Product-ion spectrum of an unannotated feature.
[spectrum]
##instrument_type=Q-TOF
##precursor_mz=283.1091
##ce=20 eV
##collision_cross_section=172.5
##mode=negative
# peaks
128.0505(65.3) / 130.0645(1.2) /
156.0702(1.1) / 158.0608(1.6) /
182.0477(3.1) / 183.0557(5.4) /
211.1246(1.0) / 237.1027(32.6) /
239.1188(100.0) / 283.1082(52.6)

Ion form [M-H]-; neutral M computed as 283.1091 + 1.0073 = 284.1164.
32 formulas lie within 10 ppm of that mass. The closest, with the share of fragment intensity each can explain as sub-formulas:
C8H18ClFN6O2 0.0 ppm, 97%
C7H18FN6O3P +0.6 ppm, 98%
C16H16N2O3 +1.0 ppm, 99%
C13H17FN2O4 -3.0 ppm, 95%
C8H20N4O5S +3.3 ppm, 68%
Formula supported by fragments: C16H16N2O3, +1.0 ppm, RDBE 10.
Interpretation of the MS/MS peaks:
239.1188 C15H15N2O-, loss of carbon dioxide (CO2)
237.1027 C15H13N2O-, loss of formic acid (or H2O + CO) (CH2O2)
183.0557 C11H7N2O-, loss of C5H8O2
182.0477 C11H6N2O-, loss of C5H9O2
128.0505 C9H6N-, loss of C7H9NO3
Pieces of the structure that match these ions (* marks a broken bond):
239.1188 *C(CC1CC1)NC(=O)c1cccc2cnccc12
237.1027 *C(CC1CC1)NC(=O)c1cccc2cnccc12
183.0557 *C(*)NC(=O)c1cccc2cnccc12
182.0477 *C(*)NC(=O)c1cccc2cnccc12
On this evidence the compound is 3-cyclopropyl-2-[(isoquinolin-5-yl)formamido]propanoic acid (C16H16N2O3), SMILES C1CC1CC(NC(=O)c1cccc2cnccc12)C(=O)O.
